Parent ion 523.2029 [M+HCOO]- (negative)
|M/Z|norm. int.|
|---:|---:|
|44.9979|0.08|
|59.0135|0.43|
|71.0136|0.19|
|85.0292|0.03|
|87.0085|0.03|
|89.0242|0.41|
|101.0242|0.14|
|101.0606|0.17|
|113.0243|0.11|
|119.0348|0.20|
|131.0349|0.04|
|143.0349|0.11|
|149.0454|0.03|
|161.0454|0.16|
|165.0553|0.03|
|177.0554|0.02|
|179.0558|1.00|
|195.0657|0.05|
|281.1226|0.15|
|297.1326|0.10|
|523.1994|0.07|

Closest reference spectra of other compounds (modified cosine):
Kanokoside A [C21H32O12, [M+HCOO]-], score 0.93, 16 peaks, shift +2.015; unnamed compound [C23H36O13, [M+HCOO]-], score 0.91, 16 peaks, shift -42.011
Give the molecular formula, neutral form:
C21H34O12
Annotate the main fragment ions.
179.0558 C6H11O6-; 89.0242 C3H5O3-; 59.0135 C2H3O2-
Name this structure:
Kanokoside B
Deduced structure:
CC(C)CC(=O)OC1OC=C(COC2OC(CO)C(O)C(O)C2O)C2CC(O)C(O)(CO)C12
MS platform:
Orbitrap ID-X
Collision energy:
stepped or merged NCE 15/20/30/60
